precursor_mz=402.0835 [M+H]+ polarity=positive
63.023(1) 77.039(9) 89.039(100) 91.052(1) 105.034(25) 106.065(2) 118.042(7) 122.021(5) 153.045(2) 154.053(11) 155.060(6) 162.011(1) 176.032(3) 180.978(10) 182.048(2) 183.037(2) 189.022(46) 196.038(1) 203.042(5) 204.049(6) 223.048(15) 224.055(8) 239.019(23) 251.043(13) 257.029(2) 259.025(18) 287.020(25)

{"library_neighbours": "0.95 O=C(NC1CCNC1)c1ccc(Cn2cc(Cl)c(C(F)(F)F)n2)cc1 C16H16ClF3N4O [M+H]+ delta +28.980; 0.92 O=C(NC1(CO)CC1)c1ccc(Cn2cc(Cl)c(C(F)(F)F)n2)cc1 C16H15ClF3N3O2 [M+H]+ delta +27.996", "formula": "C17H15ClF3N3O3", "smiles": "O=C(NCC1(C(=O)O)CC1)c1ccc(Cn2cc(Cl)c(C(F)(F)F)n2)cc1", "instrument": "Bruker timsTOF Pro 2", "collision_energy": "60 eV", "ccs": "198.7"}
